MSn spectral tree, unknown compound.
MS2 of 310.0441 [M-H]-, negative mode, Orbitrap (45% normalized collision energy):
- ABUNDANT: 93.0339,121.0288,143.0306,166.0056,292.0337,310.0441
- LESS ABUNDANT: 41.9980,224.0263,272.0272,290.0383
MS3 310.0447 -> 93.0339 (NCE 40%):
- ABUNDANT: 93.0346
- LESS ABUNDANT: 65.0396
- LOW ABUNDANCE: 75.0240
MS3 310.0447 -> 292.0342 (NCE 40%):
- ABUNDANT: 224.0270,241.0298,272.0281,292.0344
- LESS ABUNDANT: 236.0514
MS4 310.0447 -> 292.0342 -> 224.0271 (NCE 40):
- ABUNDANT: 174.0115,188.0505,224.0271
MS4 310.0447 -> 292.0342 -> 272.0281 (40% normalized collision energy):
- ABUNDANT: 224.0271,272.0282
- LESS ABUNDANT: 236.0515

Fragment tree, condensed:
C15H11ClF2NO2- -(C9H6ClF2NO)-> C6H5O-
C15H11ClF2NO2- -(H2O)-> C15H9ClF2NO- -(CH2F2O)-> C14H7ClN-
C15H11ClF2NO2- -(H2O)-> C15H9ClF2NO- -(FH)-> C15H8ClFNO-
Formula	C15H12ClF2NO2
Smiles	Clc1ccc(C)c(NC(=O)c2ccc(OC(F)F)cc2)c1
